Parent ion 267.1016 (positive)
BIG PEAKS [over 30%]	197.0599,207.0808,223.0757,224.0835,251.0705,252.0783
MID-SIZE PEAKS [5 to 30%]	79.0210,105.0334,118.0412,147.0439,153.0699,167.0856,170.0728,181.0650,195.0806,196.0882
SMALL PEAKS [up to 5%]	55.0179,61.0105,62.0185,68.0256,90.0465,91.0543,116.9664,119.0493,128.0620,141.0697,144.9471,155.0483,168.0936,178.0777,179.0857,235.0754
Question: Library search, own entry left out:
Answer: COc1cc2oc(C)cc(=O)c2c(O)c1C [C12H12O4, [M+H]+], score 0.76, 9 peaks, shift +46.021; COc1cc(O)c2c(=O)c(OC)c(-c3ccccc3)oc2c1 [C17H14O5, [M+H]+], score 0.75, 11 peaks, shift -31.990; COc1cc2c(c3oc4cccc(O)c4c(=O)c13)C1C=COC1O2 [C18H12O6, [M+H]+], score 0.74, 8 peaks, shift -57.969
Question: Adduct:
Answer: [M]+
Question: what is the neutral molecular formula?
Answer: C17H15O3+
Question: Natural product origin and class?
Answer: Shikimates and Phenylpropanoids / Flavonoids
Question: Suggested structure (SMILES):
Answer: COc1c(C)c(O)cc2[o+]c(-c3ccccc3)ccc12
Question: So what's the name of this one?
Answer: Dracorhodin
Question: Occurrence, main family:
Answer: Arecaceae
Question: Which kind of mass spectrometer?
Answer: Orbitrap ID-X
Question: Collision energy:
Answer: NCE 60%
